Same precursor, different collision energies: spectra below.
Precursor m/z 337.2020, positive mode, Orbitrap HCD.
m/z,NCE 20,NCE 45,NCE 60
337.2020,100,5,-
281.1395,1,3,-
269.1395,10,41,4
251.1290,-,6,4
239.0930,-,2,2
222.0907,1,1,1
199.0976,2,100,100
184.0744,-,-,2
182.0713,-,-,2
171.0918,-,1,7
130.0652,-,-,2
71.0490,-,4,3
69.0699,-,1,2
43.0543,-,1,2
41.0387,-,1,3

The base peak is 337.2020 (C20H25N4O+) when the collision energy is low and 199.0976 (C11H11N4+) when it is high.
Q: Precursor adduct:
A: [M+H]+
Q: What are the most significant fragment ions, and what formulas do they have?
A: 269.1395 C15H17N4O+, 199.0976 C11H11N4+
Q: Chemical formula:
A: C20H24N4O
Q: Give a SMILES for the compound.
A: CCCc1nc(-c2cc3ccc(C)cc3nc2NC2CCCC2)no1
Q: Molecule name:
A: N-cyclopentyl-7-methyl-3-(5-propyl-1,2,4-oxadiazol-3-yl)quinolin-2-amine
